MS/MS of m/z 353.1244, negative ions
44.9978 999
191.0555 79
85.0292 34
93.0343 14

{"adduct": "[M+HCOO]-", "formula": "C16H20O6", "precursor_ion": "C17H21O8-", "fragments": "85.0292 C4H5O2-, 44.9978 CHO2-", "smiles": "C=CC12COC(=O)C(=C)C1C(O)C(C(=C)C(=O)OC)C(O)C2", "name": "12-Methoxyvernolepin", "reported_from": "Baccharoides lasiopus", "instrument": "Orbitrap ID-X", "collision_energy": "NCE 60"}
